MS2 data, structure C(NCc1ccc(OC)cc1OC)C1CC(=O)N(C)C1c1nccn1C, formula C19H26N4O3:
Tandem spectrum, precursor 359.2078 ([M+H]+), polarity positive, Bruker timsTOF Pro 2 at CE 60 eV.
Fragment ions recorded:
MZ=77.039|INT=14 [C6H5+] MZ=78.046|INT=7 [C6H6+] MZ=91.055|INT=43 [C7H7+] MZ=106.042|INT=6 MZ=121.066|INT=100 [C8H9O+] MZ=151.077|INT=27 [C9H11O2+]
Collision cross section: 188.9
